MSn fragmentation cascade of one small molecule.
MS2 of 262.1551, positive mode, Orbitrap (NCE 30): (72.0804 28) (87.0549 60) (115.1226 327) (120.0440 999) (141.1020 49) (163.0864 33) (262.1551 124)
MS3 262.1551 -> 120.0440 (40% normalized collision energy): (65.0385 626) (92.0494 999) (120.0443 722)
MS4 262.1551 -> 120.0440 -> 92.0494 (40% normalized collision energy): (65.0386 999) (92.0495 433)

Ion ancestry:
C14H20N3O2+ -(C7H14N2O)-> C7H6NO+ -(CO)-> C6H6N+
ADDUCT: [M+H]+
FORMULA: C14H19N3O2
SMILES: CCCC1C(=O)NCCN1C(=O)Cc1ccncc1
